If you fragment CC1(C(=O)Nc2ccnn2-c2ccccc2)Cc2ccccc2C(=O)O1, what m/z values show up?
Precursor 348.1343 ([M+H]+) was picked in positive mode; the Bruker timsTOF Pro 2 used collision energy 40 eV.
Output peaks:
| m/z | rel. int. |
|---|---|
| 106.066 | 8 |
| 115.055 | 31 |
| 117.070 | 50 |
| 119.061 | 12 |
| 133.029 | 21 |
| 133.065 | 24 |
| 133.077 | 12 |
| 142.066 | 10 |
| 143.051 | 89 |
| 145.066 | 100 |
| 159.061 | 7 |
| 160.088 | 85 |
| 161.060 | 54 |
| 161.084 | 10 |
| 170.060 | 5 |
| 186.067 | 87 |
| 189.055 | 12 |
| 302.130 | 20 |
| 320.140 | 7 |
CCS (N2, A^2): 178.7
